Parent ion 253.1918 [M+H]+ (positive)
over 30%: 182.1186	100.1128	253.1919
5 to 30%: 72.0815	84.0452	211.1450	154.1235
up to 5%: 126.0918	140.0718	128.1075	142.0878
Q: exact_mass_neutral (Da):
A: 252.1838
Q: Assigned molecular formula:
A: C14H24N2O2
Q: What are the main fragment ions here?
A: 182.1186 C10H16NO2+; 100.1128 C6H14N+; 72.0815 C4H10N+
Q: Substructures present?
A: amide; lactam
Q: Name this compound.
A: N-cyclopropyl-5-oxo-1-(propan-2-yl)-N-propylpyrrolidine-3-carboxamide
Q: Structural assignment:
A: N(CCC)(C(=O)C1CC(=O)N(C(C)C)C1)C1CC1
Q: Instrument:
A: Bruker timsTOF Pro 2
Q: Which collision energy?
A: 20/40/60 eV combined
Q: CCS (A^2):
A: 161.9
